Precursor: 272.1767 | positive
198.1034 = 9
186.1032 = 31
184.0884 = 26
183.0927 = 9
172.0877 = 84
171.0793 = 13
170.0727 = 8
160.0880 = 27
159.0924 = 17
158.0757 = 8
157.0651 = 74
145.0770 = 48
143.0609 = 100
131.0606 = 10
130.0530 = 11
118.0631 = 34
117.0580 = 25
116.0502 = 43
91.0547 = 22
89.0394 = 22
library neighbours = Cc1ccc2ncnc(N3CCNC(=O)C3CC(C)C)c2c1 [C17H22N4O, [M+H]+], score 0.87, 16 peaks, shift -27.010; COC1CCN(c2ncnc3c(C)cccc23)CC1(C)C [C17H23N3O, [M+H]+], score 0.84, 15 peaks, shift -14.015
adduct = [M+H]+
neutral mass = 271.1685
formula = C16H21N3O
name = 2-[1-(6-methylquinazolin-4-yl)piperidin-3-yl]ethan-1-ol
smiles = Cc1ccc2ncnc(N3CCCC(CCO)C3)c2c1
instrument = Bruker timsTOF Pro 2
collision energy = 60 eV
ccs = 160.6
